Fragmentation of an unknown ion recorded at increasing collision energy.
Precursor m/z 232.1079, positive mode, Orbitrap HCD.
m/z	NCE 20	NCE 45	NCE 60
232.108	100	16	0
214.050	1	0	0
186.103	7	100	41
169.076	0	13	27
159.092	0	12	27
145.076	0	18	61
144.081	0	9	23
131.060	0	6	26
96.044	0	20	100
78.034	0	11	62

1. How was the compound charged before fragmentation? [M+H]+
2. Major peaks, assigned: 186.103 C11H12N3+; 169.076 C11H9N2+; 78.034 C5H4N+
3. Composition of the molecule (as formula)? C12H13N3O2
4. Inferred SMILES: Cc1nn(-c2ccccn2)c(C)c1CC(=O)O
